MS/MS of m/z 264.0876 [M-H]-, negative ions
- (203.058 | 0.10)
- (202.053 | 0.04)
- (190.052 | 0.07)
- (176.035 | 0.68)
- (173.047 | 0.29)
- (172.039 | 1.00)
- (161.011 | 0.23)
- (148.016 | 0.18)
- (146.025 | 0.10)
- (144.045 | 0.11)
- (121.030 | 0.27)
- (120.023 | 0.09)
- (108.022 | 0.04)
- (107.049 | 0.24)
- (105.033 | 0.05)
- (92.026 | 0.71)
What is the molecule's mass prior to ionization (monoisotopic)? 265.0950
Anyone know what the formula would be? C13H15NO5
Product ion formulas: 176.035 C9H6NO3-; 172.039 C10H6NO2-; 92.026 C6H4O-
Assigned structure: COc1ccc(C(=O)NC2(C(=O)O)CC2)c(OC)c1
What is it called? 1-(2,4-dimethoxybenzamido)cyclopropane-1-carboxylic acid
MS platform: Bruker timsTOF Pro 2
Energy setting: 40 eV
CCS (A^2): 176.7
